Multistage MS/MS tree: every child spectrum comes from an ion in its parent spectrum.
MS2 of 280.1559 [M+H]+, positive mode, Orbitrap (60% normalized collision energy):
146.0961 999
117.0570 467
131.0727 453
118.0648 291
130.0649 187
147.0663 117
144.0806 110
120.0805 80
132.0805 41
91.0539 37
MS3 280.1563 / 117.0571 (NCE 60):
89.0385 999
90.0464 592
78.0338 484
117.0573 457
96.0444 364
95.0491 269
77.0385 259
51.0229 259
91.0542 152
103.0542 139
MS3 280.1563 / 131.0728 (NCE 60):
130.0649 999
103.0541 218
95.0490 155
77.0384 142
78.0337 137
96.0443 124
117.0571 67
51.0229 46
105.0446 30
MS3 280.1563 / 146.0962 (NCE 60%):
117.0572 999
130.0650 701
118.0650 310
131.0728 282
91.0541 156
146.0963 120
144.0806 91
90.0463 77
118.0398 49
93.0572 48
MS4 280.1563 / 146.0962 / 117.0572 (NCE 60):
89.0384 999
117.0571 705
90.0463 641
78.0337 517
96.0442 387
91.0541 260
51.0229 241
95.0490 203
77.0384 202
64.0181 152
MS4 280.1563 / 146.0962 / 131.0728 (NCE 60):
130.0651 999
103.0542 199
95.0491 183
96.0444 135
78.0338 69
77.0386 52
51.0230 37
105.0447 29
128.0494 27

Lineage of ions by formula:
C16H18N5+, minus C8H11N4 gives C8H7N+
C16H18N5+, minus C7H9N4 gives C9H9N+
C16H18N5+, minus C6H6N4 gives C10H12N+, minus C2H5 gives C8H7N+
C16H18N5+, minus C6H6N4 gives C10H12N+, minus CH3 gives C9H9N+
Predicted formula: C16H17N5
Give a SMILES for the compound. c1ccc(C2CCN(c3ncnc4[nH]ccc34)CC2)nc1
